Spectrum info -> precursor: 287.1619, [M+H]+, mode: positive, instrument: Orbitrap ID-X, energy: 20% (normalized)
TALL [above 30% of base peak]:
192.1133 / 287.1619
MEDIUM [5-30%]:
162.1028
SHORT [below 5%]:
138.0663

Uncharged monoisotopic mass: 286.1542
Formula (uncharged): C14H18N6O
What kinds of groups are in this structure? piperidine; pyrimidine
SMILES: Cc1cc(=O)[nH]c(N2CCCC(Nc3cnccn3)C2)n1
